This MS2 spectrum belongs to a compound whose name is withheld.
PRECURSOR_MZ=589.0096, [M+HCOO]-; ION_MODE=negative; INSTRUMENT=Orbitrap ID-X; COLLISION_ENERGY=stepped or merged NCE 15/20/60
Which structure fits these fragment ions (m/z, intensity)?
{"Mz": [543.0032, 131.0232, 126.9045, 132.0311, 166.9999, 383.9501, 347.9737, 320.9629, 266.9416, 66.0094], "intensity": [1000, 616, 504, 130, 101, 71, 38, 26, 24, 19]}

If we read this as [M+HCOO]-, the neutral should be 589.0096 - 44.9982 = 544.0114 Da.
Elemental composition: C18H18ClIN6O4, -1.6 ppm, RDBE 12.
Working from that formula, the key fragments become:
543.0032 C18H17ClIN6O4-, loss of formic acid from the adduct (CH2O2)
132.0311 C5H2N5-, loss of C14H17ClINO6
131.0232 C5HN5-, loss of C14H18ClINO6
126.9045 I-, loss of C19H19ClN6O6; iodide
Ontology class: Purine nucleosides
The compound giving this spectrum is 2-Cl-IB-Meca, C18H18ClIN6O4, SMILES CNC(=O)C1OC(n2cnc3c(NCc4cccc(I)c4)nc(Cl)nc32)C(O)C1O.
No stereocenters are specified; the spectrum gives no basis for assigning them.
